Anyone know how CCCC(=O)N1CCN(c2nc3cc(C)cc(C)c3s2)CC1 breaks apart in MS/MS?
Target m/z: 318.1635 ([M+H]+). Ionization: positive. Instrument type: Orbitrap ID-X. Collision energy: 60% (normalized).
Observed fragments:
41.0386:12 43.0542:20 70.0650:37 71.0490:10 140.1069:3 164.0528:8 178.0685:8 179.0639:20 191.0635:3 205.0796:100 231.0955:7 248.1218:38
